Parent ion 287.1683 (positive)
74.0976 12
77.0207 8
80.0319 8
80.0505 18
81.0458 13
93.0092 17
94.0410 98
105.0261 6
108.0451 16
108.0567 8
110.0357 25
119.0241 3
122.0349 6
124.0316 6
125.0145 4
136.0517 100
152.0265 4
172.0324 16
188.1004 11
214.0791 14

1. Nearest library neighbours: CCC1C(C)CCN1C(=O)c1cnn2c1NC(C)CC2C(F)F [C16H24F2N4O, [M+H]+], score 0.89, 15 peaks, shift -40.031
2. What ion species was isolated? [M+H]+
3. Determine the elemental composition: C13H20F2N4O
4. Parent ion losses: C4H11N (diethylamine) to 214.0791
5. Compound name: rac-(5R,7R)-7-(difluoromethyl)-N,N-diethyl-5-methyl-4H,5H,6H,7H-pyrazolo[1,5-a]pyrimidine-3-carboxamide
6. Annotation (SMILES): CCN(CC)C(=O)c1cnn2c1NC(C)CC2C(F)F
7. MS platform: Bruker timsTOF Pro 2
8. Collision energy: 60 eV
9. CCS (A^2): 163.3
